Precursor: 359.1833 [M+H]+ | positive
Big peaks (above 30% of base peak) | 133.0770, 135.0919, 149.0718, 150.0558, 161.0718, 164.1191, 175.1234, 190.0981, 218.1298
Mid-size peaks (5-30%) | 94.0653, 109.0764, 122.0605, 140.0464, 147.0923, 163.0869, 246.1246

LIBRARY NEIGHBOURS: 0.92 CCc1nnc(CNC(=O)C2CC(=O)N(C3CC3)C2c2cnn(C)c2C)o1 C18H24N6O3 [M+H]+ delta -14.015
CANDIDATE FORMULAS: C12H25F3N6OS (-0.7 ppm), C25H26S (+1.4 ppm), C17H22N6O3 (+1.9 ppm), C11H23N10O2P (+4.8 ppm), C16H26N2O7 (+5.6 ppm); 62 CHNOPSFCl formulas within 10 ppm
FORMULA: C17H22N6O3
FRAGMENTS: 218.1298 C12H16N3O+; 164.1191 C9H14N3+; 161.0718 C9H9N2O+; 150.0558 C8H8NO2+; 135.0919 C8H11N2+
SMILES: Cc1c(C2C(C(=O)N(C)Cc3ncon3)CC(=O)N2C2CC2)cnn1C
INSTRUMENT: Bruker timsTOF Pro 2
COLLISION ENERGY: 40 eV
CCS: 181.4
